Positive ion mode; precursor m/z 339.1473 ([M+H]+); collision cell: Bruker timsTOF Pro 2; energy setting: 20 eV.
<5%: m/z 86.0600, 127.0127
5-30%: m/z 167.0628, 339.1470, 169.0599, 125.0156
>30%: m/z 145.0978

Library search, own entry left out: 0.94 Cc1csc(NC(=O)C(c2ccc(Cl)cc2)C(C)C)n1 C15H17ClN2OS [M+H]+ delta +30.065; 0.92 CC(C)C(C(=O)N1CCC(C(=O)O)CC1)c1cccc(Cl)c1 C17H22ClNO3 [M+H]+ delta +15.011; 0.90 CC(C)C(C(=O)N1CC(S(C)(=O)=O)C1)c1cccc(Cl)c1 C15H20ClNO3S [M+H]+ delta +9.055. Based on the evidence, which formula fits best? C17H23ClN2O3. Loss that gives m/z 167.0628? C7H12N2O3. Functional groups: amide; benzene ring; morpholine; aryl chloride. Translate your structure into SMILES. CNC(=O)C1CN(C(=O)C(c2cccc(Cl)c2)C(C)C)CCO1.
